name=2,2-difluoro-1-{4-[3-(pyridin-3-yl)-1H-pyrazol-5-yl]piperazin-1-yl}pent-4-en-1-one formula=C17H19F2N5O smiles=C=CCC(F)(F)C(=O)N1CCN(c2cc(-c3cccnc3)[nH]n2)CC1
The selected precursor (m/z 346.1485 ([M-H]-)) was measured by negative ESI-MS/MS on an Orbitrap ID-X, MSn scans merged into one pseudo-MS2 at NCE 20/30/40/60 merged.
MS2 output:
185.083: 100
326.142: 43
211.099: 29
346.148: 21
41.998: 14
94.030: 12
40.019: 6
114.036: 5
159.068: 5
67.030: 4
65.014: 3
306.136: 2
169.052: 2
254.104: 2
